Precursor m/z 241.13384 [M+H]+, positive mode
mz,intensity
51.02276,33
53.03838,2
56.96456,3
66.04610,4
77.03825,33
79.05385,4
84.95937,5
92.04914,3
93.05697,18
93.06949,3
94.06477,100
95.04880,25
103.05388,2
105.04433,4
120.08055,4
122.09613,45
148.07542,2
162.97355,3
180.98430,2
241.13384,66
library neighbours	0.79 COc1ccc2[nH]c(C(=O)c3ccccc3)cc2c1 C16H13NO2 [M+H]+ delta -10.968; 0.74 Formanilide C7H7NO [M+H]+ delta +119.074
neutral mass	240.1263
formula	C15H16N2O
name	INH14
smiles	CCc1ccc(NC(=O)Nc2ccccc2)cc1
instrument	Orbitrap ID-X, MSn scans merged into one pseudo-MS2
collision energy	merged NCE 20/30/40/60
